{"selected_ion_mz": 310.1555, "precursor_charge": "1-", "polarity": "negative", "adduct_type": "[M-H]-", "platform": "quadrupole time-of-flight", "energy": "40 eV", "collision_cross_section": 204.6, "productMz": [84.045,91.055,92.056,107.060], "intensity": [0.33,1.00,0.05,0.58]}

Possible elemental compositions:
C18H21N3O2 (-1.9 ppm), C15H22FN3O3 (-5.6 ppm), C11H26N3O5P (+5.7 ppm), C16H20F3N3 (+5.9 ppm), C10H22FN5O5 (+7.3 ppm); 24 CHNOPSFCl formulas within 10 ppm
Formula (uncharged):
C18H21N3O2
Ion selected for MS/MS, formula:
C18H20N3O2-
Name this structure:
2-benzyl-N-(2-methylpyridin-4-yl)morpholine-4-carboxamide
Identify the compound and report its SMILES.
Cc1cc(NC(=O)N2CCOC(Cc3ccccc3)C2)ccn1
